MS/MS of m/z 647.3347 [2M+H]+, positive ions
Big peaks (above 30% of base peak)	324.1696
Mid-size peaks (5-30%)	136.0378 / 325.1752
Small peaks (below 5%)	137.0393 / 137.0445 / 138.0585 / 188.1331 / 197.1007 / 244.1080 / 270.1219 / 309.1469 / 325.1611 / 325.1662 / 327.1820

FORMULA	C19H21N3O2
PRECURSOR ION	C38H43N6O4+
SMILES	Cn1cc(C(=O)N2CCN(CC3CC3)c3ccccc32)ccc1=O
INSTRUMENT	Bruker timsTOF Pro 2
COLLISION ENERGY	20/40/60 eV combined
CCS	278.7
